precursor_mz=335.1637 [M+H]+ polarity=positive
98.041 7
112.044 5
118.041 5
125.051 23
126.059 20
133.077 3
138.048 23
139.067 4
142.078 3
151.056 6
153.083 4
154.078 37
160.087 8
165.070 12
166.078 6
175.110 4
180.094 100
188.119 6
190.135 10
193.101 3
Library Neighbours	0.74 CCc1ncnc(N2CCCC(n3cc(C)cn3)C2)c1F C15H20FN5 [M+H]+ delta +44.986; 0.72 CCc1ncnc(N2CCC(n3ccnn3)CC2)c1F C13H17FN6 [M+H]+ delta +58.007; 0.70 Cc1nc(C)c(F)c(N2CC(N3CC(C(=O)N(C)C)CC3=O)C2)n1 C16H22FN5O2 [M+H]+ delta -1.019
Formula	C15H19FN6O2
Precursor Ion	C15H20FN6O2+
Fragments	180.094 C9H11FN3+; 154.078 C7H9FN3+; 138.048 C6H5FN3+; 126.059 C6H7FN2+; 125.051 C6H6FN2+
Smiles	CCc1ncnc(N2CCCC(n3cc(C(=O)OC)nn3)C2)c1F
Instrument	Bruker timsTOF Pro 2
Collision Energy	60 eV
Ccs	171.9
